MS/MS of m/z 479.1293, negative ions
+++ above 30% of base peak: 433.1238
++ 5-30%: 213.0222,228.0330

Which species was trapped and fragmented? [M+HCOO]-
Formula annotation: C21H23FN2O5S
Which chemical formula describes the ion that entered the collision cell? C22H24FN2O7S-
Double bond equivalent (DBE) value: 11
Which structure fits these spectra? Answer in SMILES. CCOC(=O)c1cccc(S(=O)(=O)N2CCC(C(=O)Nc3ccc(F)cc3)CC2)c1
MS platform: Orbitrap ID-X
CE: NCE 20
